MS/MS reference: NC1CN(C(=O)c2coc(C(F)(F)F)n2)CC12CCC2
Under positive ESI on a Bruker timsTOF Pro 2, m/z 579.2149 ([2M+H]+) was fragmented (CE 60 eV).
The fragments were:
Peak m/z	RelativeIntensity	annotation
67.055	10	C5H7+
81.072	8
91.055	9	C7H7+
93.069	9	C7H9+
110.097	12	C7H12N+
163.995	100	C5HF3NO2+
